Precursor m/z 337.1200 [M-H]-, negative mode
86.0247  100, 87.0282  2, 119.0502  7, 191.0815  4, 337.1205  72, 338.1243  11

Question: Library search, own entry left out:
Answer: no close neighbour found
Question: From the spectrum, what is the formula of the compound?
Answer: C19H18N2O4
Question: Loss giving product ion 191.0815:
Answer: C9H6O2
Question: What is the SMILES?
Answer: O=C(Nc1ccc(CN2CCOC2=O)cc1)C1Cc2ccccc2O1
Question: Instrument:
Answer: Bruker timsTOF Pro 2
Question: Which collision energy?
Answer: 20 eV
Question: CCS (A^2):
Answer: 191.1
